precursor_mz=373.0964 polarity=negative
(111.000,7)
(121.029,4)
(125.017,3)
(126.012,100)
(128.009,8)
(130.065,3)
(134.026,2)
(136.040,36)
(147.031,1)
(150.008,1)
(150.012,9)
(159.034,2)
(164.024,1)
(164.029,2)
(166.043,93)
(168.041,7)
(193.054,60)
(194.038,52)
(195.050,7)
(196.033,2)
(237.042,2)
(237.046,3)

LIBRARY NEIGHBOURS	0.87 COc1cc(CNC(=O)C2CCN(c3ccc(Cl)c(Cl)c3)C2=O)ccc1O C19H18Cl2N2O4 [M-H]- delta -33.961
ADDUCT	[M-H]-
CANDIDATE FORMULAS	C16H22O8S (+0.4 ppm), C19H19ClN2O4 (+0.9 ppm), C12H16ClFN8O3 (+5.0 ppm), C14H17ClF2N6O2 (-8.8 ppm), C15H20F5O3P (-8.9 ppm); 145 CHNOPSFCl formulas within 10 ppm
FORMULA	C19H19ClN2O4
GROUPS	amide, lactam, phenol, methoxy, benzene ring, aryl chloride
SMILES	COc1cc(CNC(=O)C2CCN(c3ccc(Cl)cc3)C2=O)ccc1O
INSTRUMENT	Bruker timsTOF Pro 2
COLLISION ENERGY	40 eV
CCS	191.0
